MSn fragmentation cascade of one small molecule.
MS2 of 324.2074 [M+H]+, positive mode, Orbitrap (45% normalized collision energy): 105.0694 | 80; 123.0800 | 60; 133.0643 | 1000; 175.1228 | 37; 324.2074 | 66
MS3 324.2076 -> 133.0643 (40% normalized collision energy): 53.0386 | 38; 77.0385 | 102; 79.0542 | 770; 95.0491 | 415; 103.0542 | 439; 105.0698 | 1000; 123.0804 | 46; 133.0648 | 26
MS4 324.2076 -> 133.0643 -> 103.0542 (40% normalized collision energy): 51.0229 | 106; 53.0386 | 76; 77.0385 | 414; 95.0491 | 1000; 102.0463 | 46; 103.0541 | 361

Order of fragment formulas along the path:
C20H26N3O+ -(C11H17N3)-> C9H9O+ -(CH2O)-> C8H7+
Identify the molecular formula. C20H25N3O. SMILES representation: Cc1ccc(C)c(C(=O)NCC2CCN(c3ccncc3)CC2)c1.
